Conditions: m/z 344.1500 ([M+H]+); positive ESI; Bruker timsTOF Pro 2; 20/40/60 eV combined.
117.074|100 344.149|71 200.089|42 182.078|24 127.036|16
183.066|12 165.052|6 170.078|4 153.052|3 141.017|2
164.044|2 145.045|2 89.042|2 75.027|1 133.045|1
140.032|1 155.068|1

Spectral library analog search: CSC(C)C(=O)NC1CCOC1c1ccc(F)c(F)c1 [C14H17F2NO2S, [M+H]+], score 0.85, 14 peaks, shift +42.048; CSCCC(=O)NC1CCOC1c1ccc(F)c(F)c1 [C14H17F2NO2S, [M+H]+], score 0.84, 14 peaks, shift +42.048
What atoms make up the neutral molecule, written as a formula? C17H23F2NO2S
Canonical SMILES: CCSC(C(=O)NC1CCOC1c1ccc(F)c(F)c1)C(C)C
